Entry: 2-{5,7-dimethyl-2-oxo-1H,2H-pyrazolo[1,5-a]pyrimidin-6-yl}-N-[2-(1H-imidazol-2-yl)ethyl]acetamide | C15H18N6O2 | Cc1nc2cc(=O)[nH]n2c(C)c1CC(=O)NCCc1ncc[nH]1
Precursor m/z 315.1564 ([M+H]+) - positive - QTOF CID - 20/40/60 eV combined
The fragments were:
94.0657  6; 95.0602  55 = C5H7N2+; 112.0867  30 = C5H10N3+; 176.0815  39 = C9H10N3O+; 204.0773  44 = C10H10N3O2+; 248.1494  16; 315.1570  100 = C15H19N6O2+
Collision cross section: 171.6
